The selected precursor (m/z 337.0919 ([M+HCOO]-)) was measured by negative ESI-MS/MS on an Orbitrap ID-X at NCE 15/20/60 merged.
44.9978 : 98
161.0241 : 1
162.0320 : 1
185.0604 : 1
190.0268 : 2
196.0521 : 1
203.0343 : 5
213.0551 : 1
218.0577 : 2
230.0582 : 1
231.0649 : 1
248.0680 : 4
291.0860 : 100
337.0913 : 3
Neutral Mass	292.0947
Candidate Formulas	C8H19ClF2N4OS (+0.3 ppm), C6H15F3N6O2S (+2.6 ppm), C13H18F2O3S (-2.7 ppm), C15H16O6 (-3.4 ppm), C7H18ClFN4O5 (-4.4 ppm); 19 CHNOPSFCl formulas within 5 ppm
Formula	C15H16O6
Class	Organoheterocyclic compounds > Benzopyrans > 2-benzopyrans
Groups	lactone; phenol; alcohol; methoxy; benzene ring
Smiles	COc1cc(O)c2c(c1)C1=CC(O)C(O)CC1(C)OC2=O
Name	Altenuene
Reported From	Alternaria alternata, Alternaria tenuis, Alternaria mali
